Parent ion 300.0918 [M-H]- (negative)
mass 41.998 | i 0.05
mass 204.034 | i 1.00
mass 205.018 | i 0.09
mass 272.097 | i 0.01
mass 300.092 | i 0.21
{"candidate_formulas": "C13H17ClFN3O2 (-0.9 ppm), C8H18Cl2FN7 (+2.0 ppm), C14H15N5OS (-2.2 ppm), C16H16ClN3O (+2.9 ppm); 16 CHNOPSFCl formulas within 5 ppm", "formula": "C16H16ClN3O", "fragments": "204.034 C10H7ClN3-; 41.998 CNO-", "diagnostic_ions": "41.998 = cyanate", "groups": "amide; benzene ring; pyrimidine; aryl chloride", "smiles": "O=C(Nc1cnc(-c2cccc(Cl)c2)nc1)C1CCCC1", "instrument": "Orbitrap ID-X", "collision_energy": "NCE 60"}
